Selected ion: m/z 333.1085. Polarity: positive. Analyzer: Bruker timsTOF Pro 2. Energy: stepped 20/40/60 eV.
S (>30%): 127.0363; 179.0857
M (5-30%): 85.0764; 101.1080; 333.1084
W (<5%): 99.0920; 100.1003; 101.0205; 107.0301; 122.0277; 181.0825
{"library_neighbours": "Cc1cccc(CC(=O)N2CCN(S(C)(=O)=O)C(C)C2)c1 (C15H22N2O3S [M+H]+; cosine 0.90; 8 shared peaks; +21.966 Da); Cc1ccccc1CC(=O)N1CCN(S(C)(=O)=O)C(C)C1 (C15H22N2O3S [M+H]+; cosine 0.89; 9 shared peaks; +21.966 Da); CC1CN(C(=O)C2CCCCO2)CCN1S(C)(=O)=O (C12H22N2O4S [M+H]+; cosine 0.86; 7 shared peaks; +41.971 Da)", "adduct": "[M+H]+", "formula": "C14H18F2N2O3S", "smiles": "CC1CN(C(=O)Cc2cc(F)ccc2F)CCN1S(C)(=O)=O", "name": "2-(2,5-difluorophenyl)-1-[(3S)-4-methanesulfonyl-3-methylpiperazin-1-yl]ethan-1-one"}
